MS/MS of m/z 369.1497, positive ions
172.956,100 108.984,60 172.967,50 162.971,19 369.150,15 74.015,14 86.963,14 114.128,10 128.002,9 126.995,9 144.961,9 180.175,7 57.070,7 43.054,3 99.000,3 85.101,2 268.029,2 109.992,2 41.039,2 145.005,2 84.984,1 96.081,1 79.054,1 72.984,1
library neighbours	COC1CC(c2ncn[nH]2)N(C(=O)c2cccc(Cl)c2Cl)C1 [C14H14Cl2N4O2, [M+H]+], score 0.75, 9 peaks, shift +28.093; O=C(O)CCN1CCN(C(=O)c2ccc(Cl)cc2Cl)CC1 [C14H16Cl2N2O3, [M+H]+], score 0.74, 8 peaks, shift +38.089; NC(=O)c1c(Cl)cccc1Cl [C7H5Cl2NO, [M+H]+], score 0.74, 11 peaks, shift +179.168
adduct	[M+H]+
candidate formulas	C15H29O6PS (+0.5 ppm), C19H26Cl2N2O (+0.6 ppm), C16H30FO2PS2 (+4.2 ppm); 49 CHNOPSFCl formulas within 5 ppm
formula	C19H26Cl2N2O
fragments	180.175 C12H22N+, 172.956 C7H3Cl2O+, 144.961 C6H3Cl2+, 114.128 C7H16N+, 108.984 C6H2Cl+, 74.015 C6H2+, 57.070 C4H9+
class	Benzenoids > Benzene and substituted derivatives > Benzoic acids and derivatives
smiles	CC(C)(C)CCN1CC2C(CNC(=O)c3cc(Cl)cc(Cl)c3)C2C1
instrument	Orbitrap ID-X, MSn scans merged into one pseudo-MS2
collision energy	NCE 20/40/45/60 merged
